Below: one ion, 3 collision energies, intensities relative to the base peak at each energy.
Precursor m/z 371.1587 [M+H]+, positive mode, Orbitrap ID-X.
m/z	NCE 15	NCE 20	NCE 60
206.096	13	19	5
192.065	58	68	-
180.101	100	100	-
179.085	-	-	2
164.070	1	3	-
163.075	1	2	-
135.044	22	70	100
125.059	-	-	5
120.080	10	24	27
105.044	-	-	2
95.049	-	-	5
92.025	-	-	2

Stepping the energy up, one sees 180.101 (C10H14NO2+) lose its lead to 135.044 (C8H7O2+).
1. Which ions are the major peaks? 192.065 C10H10NO3+, 180.101 C10H14NO2+, 135.044 C8H7O2+, 120.080 C8H10N+
2. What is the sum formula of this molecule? C20H22N2O5
3. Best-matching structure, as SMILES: COC(=O)C(Cc1ccccc1)NC(=O)CNC(=O)c1ccc(OC)cc1
